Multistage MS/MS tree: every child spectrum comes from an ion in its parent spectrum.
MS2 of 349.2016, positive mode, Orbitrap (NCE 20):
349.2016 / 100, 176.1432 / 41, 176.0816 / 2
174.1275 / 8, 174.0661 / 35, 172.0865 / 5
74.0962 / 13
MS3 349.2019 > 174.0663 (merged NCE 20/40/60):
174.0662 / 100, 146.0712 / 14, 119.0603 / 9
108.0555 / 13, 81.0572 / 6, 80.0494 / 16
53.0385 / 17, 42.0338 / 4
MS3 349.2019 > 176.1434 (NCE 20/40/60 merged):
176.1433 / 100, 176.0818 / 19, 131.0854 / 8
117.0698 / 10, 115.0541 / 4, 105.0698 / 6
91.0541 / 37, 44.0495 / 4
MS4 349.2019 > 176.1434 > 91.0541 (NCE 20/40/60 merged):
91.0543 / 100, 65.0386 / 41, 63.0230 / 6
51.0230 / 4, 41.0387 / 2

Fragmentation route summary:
C21H25N4O+ -(C12H17N)-> C9H8N3O+
C21H25N4O+ -(C9H7N3O)-> C12H18N+ -(C5H11N)-> C7H7+
Adduct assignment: [M+H]+. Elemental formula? C21H24N4O. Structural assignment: c1ccccc1C1CCCN(C(=O)c2c(C)nc3ccnn3c2C)CC1.
